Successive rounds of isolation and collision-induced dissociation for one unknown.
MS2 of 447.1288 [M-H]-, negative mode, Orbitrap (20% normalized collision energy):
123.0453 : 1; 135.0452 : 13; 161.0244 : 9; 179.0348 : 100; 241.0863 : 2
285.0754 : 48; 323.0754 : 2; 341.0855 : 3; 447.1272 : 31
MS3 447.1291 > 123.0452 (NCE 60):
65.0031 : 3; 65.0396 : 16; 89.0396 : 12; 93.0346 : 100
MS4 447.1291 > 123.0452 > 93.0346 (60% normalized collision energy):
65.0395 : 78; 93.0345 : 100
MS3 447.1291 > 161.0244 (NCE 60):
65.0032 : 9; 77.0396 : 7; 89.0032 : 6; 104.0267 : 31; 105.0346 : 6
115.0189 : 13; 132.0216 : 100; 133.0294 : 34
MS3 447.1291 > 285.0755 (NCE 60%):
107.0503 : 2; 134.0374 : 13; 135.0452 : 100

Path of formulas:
C22H23O10- -(C15H16O8)-> C7H7O2- -(CH2O)-> C6H5O-
C22H23O10- -(C13H18O7)-> C9H5O3-
C22H23O10- -(C6H10O5)-> C16H13O5-
Molecular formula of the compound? C22H24O10
State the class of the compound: Carbohydrates and carbohydrate conjugates
Which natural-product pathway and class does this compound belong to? Shikimates and Phenylpropanoids > Phenylpropanoids (C6-C3)
Annotated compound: populoside
Structural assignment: O=C(C=Cc1ccc(O)c(O)c1)OCc1ccccc1OC1OC(CO)C(O)C(O)C1O
